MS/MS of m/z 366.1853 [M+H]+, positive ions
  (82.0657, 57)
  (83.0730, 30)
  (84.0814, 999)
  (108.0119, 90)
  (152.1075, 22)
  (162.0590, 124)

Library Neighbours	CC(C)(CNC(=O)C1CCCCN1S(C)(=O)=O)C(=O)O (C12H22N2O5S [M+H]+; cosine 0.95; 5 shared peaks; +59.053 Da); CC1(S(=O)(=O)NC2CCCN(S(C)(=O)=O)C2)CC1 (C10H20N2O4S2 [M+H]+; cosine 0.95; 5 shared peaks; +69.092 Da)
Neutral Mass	365.1773
Candidate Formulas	C18H27N3O3S (+1.9 ppm), C12H28N7O2PS (+4.8 ppm), C13H25F2N7OS (-8.0 ppm); 52 CHNOPSFCl formulas within 10 ppm
Formula	C18H27N3O3S
Smiles	CS(=O)(=O)N1CCC(C(=O)N2CCCC(Nc3ccccc3)C2)CC1
Instrument	Bruker timsTOF Pro 2
Collision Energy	60 eV
Ccs	176.7
